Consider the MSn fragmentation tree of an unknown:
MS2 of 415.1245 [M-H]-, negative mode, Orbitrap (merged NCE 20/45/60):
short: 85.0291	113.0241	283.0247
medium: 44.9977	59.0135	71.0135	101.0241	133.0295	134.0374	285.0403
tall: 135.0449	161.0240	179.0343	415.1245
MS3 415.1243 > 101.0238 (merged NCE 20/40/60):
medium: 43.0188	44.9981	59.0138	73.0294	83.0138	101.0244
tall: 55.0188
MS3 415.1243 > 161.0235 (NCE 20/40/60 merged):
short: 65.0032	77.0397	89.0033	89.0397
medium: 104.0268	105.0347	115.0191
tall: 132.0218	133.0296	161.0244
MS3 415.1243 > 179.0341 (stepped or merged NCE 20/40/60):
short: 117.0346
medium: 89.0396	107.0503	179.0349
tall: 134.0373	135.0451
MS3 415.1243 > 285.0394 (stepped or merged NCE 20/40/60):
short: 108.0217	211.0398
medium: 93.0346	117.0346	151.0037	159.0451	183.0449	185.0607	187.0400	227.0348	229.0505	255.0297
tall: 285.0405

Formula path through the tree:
C18H23O11- -(C14H18O8)-> C4H5O3-
C18H23O11- -(C9H18O8)-> C9H5O3-
C18H23O11- -(C9H16O7)-> C9H7O4-
Based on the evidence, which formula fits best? C18H24O11
What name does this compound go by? Regaloside C
Predicted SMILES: O=C(C=Cc1ccc(O)c(O)c1)OCC(O)COC1OC(CO)C(O)C(O)C1O
Taxonomic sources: Lilium pardalinum, Lilium martagon, Lilium mackliniae, Lilium henryi and others
